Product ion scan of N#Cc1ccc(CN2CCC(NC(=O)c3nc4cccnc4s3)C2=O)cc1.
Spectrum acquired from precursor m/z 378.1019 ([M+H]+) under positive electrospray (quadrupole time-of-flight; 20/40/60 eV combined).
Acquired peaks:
89.0389|10.0 103.0296|2.2 116.0500|100.0 135.0017|14.6 137.0174|10.1 145.0766|3.1 162.0127|5.8 162.9967|7.6 199.0874|30.4 206.0389|5.1 332.0979|3.5 360.0922|19.1 378.1028|88.6
CCS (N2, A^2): 197.1
